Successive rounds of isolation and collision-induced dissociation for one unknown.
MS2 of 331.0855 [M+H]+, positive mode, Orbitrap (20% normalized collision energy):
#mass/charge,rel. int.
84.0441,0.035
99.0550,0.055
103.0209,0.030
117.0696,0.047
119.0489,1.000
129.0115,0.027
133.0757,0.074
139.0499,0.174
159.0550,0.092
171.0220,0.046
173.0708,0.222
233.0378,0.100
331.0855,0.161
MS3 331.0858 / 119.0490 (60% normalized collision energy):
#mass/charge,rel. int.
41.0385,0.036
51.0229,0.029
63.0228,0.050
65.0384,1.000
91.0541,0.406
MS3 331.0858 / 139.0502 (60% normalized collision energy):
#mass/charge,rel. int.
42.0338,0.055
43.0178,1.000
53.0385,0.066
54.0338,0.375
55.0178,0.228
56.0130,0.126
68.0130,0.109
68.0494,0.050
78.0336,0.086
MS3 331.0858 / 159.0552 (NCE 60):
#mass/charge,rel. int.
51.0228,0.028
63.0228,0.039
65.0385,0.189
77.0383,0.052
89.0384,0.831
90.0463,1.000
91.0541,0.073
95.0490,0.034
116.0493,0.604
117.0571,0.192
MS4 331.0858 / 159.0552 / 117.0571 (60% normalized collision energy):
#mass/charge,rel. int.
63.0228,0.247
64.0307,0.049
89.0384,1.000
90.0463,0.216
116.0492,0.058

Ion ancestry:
C15H15N4O3S+, minus C9H8N2OS gives C6H7N2O2+
C15H15N4O3S+, minus C6H8N2O2S gives C9H7N2O+, minus CNO gives C8H7N+
{"formula": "C15H14N4O3S", "smiles": "Cc1cc(NC(=O)CSc2nnc(-c3ccccc3C)o2)no1"}
